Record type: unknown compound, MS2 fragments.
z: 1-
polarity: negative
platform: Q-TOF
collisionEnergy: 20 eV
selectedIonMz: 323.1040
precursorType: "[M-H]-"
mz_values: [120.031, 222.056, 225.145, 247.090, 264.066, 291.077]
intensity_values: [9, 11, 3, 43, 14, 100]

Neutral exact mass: 324.1110
Precursor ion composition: C18H15N2O4-
Major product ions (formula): 291.077 C17H11N2O3-; 264.066 C16H10NO3-; 247.090 C16H11N2O-; 222.056 C14H8NO2-
Interpret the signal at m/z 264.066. C16H10NO3-
Which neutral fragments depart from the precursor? CH4O (methanol) to 291.077
Predicted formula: C18H16N2O4
RDBE: 12
Annotated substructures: ester; amide; methoxy; benzene ring
Can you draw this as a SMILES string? COC(=O)C(NC(=O)c1cc(C)no1)c1ccc2ccccc2c1
Molecule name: methyl 2-[(3-methyl-1,2-oxazol-5-yl)formamido]-2-(naphthalen-2-yl)acetate
